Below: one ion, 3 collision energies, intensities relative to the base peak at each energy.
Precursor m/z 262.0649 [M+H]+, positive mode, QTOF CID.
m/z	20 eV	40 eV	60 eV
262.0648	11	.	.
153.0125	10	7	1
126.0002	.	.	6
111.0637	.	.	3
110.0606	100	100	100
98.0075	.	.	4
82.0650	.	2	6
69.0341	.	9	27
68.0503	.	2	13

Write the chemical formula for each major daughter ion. 110.0606 C6H8NO+, 68.0503 C4H6N+. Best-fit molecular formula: C12H11N3O2S. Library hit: 3-[(4,5-dimethyl-1,3-oxazol-2-yl)methyl]-3H,4H-thieno[3,2-d]pyrimidin-4-one. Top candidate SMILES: C(c1nc(C)c(C)o1)n1cnc2ccsc2c1=O.
